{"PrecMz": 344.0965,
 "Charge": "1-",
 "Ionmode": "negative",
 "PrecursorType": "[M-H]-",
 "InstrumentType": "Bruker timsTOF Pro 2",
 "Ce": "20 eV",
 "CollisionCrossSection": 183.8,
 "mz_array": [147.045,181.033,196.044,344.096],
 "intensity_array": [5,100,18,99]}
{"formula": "C18H19NO4S", "fragments": "196.044 C9H10NO2S-, 181.033 C9H9O2S-, 147.045 C9H7O2-", "smiles": "O=C(O)C(Cc1ccccc1)NS(=O)(=O)c1ccc2c(c1)CCC2"}
